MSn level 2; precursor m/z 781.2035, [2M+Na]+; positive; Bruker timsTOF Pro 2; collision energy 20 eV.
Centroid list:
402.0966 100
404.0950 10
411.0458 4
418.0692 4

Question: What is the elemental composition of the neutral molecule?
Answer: C16H20F3NO4S
